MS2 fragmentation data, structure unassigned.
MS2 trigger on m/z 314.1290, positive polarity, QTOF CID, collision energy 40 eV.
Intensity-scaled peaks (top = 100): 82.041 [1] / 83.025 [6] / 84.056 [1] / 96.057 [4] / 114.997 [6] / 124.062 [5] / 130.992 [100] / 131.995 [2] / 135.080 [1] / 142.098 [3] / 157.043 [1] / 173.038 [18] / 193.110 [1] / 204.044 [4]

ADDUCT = [M+H]+
FORMULA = C12H19N5O3S
SMILES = CC(C)n1cc(S(=O)(=O)Nc2noc(C(C)(C)C)n2)cn1
NAME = N-(5-tert-butyl-1,2,4-oxadiazol-3-yl)-1-(propan-2-yl)-1H-pyrazole-4-sulfonamide
